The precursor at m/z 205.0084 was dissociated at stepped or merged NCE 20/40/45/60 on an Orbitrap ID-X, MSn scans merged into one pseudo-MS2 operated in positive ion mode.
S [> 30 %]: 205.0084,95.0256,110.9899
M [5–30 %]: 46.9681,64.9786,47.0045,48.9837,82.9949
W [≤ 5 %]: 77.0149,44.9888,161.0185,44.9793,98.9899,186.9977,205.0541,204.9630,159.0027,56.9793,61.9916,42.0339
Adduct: [M+H]+
Formula: C7H9O3PS
Fragments: 110.9899 C5H3OS+; 82.9949 C4H3S+; 47.0045 CH4P+
Smiles: CP(C)(=O)c1csc(C(=O)O)c1
